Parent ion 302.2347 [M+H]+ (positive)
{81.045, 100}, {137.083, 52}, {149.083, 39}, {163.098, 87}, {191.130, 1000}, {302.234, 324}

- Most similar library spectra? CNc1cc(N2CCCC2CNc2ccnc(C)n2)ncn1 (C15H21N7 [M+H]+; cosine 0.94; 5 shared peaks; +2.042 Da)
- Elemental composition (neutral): C17H27N5
- Exercise: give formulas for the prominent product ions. 191.130 C10H15N4+, 163.098 C8H11N4+, 81.045 C4H5N2+
- Report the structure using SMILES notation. CNc1cc(N2CCCC2CNCC2CC=CCC2)ncn1
- MS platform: Bruker timsTOF Pro 2
- Which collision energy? stepped 20/40/60 eV
- CCS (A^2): 178.3
